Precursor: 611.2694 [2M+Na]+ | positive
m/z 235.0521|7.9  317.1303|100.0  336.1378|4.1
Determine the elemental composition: C15H22N2O2S. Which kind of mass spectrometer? Bruker timsTOF Pro 2. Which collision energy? 40 eV. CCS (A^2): 247.5.
